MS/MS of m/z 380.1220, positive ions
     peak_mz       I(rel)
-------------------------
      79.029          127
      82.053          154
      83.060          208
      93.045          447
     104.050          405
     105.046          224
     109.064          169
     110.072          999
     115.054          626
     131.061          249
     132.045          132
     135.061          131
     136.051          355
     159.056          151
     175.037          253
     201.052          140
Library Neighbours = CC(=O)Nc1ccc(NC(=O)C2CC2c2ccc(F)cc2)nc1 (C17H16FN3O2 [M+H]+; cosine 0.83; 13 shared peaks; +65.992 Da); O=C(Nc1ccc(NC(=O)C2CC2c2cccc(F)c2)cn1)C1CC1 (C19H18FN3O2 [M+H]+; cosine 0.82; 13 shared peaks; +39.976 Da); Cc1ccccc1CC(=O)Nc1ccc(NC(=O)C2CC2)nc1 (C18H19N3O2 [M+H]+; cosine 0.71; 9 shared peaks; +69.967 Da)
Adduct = [M+H]+
Candidate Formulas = C20H20ClF2NO2 (-0.9 ppm), C18H16F3N3O3 (+0.9 ppm), C11H22FNO12 (+5.6 ppm), C14H22ClF4NO4 (-6.9 ppm), C17H22N3O3PS (+7.3 ppm); 126 CHNOPSFCl formulas within 10 ppm
Formula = C18H16F3N3O3
Fragments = 201.052 C10H8F3O+; 175.037 C8H6F3O+; 159.056 C9H7N2O+; 132.045 C8H6NO+; 131.061 C8H7N2+; 115.054 C9H7+; 110.072 C5H8N3+; 93.045 C5H5N2+
Groups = amide; benzene ring; pyridine; trifluoromethyl
Smiles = CC(=O)Nc1ccc(NC(=O)C2CC2c2ccc(OC(F)(F)F)cc2)nc1
Instrument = Bruker timsTOF Pro 2
Collision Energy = 60 eV
Ccs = 198.8
